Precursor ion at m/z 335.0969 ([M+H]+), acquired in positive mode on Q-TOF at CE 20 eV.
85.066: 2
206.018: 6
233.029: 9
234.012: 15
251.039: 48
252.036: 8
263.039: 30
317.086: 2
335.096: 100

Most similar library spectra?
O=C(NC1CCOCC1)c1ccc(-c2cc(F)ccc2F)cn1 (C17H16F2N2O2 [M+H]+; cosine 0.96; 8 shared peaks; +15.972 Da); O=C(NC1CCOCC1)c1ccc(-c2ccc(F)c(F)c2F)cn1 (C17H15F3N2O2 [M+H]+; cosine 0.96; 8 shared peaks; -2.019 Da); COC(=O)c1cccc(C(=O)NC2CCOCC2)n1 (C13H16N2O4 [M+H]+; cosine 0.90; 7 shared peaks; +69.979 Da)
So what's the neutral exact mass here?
334.0884
Candidate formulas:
C17H16ClFN2O2 (+3.6 ppm), C10H18N6O3S2 (+4.3 ppm), C12H19ClN4O3S (+8.9 ppm), C15H10N8O2 (-9.1 ppm); 89 CHNOPSFCl formulas within 10 ppm
Candidate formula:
C17H16ClFN2O2
Which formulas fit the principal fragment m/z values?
263.039 C13H9ClFN2O+; 251.039 C12H9ClFN2O+; 234.012 C12H6ClFNO+; 233.029 C12H7ClFN2+; 206.018 C11H6ClFN+
Compound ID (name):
5-(2-chloro-6-fluorophenyl)-N-(oxan-4-yl)pyridine-2-carboxamide
Q: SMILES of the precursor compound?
C(=O)(NC1CCOCC1)c1ccc(-c2c(F)cccc2Cl)cn1
